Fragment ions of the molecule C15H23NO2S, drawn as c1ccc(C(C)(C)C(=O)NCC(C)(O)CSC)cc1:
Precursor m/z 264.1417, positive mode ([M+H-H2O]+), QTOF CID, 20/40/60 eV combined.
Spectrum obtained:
dominant [>30%] at m/z 119.086 [C9H11+] 91.055.
intermediate [5-30%] at m/z 264.141 [C15H22NOS+] 216.138 [C14H18NO+].
minor [<5%] at m/z 101.043 [C5H9S+] 79.054 [C6H7+].
